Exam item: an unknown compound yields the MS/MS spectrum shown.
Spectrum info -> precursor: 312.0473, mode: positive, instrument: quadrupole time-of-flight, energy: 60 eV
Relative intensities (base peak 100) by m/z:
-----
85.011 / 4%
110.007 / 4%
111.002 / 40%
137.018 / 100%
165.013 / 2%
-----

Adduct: [M+H]+
Formula: C12H13N3O3S2
Groups: carboxylic acid; amide; thioether; imidazole; thiazole
Smiles: O=C(Cc1cn2ccsc2n1)NC1(C(=O)O)CCSC1
